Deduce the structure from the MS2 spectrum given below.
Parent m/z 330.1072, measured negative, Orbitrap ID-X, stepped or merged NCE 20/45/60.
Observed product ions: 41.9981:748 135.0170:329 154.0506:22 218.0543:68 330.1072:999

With [M-H]- as the ion type, we get M = 330.1072 + 1.0073 = 331.1145.
Mass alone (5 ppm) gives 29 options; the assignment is C14H16F3N3O3, error +0.3 ppm, RDBE 7.
Product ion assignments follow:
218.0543 C8H7F3N3O-, loss of C6H8O2
135.0170 C4H2F3N2-, loss of C10H13NO3
41.9981 CNO-, loss of C13H15F3N2O2; cyanate
Which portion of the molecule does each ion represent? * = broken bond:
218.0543 *NC(=O)c1cc(C(F)(F)F)nn1C1CC1
135.0170 *c1cc(C(F)(F)F)nn1*
Note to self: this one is O=C(NCC1(C(=O)O)CCC1)c1cc(C(F)(F)F)nn1C1CC1, C14H16F3N3O3.
